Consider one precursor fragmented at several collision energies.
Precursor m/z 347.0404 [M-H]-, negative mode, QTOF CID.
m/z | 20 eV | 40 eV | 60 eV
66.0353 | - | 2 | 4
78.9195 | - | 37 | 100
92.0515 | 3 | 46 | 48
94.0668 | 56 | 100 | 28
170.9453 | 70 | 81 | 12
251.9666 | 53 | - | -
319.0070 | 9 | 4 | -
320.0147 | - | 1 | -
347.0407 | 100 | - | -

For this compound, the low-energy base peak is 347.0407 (C16H16BrN2O2-) and the high-energy base peak is 78.9195 (Br-).
{"fragments": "251.9666 C10H7BrNO2-, 170.9453 C6H4BrO-, 94.0668 C6H8N-, 92.0515 C6H6N-, 78.9195 Br-", "formula": "C16H17BrN2O2", "smiles": "N#CC1(C(=O)NC2CCOc3c(Br)cccc32)CCCC1", "name": "N-(8-bromo-3,4-dihydro-2H-1-benzopyran-4-yl)-1-cyanocyclopentane-1-carboxamide"}
